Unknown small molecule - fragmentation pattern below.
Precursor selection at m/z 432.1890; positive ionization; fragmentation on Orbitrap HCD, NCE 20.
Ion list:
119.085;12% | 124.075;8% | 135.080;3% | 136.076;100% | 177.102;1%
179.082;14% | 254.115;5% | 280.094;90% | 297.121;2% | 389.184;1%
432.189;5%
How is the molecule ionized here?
[M+H]+
Calculated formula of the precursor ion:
C23H25F3N3O2+
Label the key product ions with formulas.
280.094 C15H13F3NO+, 254.115 C14H15F3N+, 179.082 C9H11N2O2+, 136.076 C8H10NO+, 124.075 C7H10NO+
Deduce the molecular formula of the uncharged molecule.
C23H24F3N3O2
DBE:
12
Record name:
DM-01
What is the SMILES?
FC(F)(F)c1ccc(Cn2cc(C)c(C(=O)NCc3c(C)cc(C)[nH]c3=O)c2C)cc1
